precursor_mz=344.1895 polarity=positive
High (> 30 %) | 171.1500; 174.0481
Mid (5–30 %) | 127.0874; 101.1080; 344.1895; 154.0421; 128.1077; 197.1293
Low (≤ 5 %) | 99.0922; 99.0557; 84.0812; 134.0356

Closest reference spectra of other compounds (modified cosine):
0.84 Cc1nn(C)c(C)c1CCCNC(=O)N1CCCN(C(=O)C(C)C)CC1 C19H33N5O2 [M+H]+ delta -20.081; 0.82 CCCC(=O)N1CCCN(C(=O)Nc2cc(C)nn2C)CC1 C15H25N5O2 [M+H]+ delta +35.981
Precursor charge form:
[M+H]+
So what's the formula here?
C15H23F2N5O2
Candidate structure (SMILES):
CC(C)C(=O)N1CCCN(C(=O)Nc2ccn(CC(F)F)n2)CC1
Instrument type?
Bruker timsTOF Pro 2
Which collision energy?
20/40/60 eV combined
Collision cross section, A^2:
173.9
